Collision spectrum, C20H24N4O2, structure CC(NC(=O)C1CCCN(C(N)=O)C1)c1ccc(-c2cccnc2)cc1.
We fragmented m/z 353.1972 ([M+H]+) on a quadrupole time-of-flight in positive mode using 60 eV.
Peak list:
m/e|Height|label
84.0812|4|C5H10N+
112.0758|3|C6H10NO+
115.0544|3|
129.0711|3|
153.0701|2|C12H9+
154.0659|2|C11H8N+
154.0787|2|
155.0860|2|
165.0714|4|C13H9+
166.0663|3|C12H8N+
167.0738|98|C12H9N+
180.0814|14|C13H10N+
181.0881|7|C13H11N+
182.0975|100|C13H12N+
